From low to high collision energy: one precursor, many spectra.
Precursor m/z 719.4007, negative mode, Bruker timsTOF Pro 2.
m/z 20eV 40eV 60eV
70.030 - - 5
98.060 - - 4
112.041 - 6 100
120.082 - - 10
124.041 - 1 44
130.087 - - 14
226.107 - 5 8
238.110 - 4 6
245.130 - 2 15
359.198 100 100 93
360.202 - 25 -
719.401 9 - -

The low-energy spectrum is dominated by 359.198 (C20H27N2O4-), the high-energy spectrum by 112.041 (C5H6NO2-).
Adduct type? [2M-H]-
Which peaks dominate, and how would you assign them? 359.198 C20H27N2O4-, 245.130 C14H17N2O2-, 130.087 C6H12NO2-, 124.041 C6H6NO2-, 120.082 C8H10N-, 112.041 C5H6NO2-
Predicted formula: C20H28N2O4
Give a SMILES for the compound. CCCC(CNC(=O)C1CCC(=O)N(c2ccc(C)c(C)c2)C1)C(=O)O
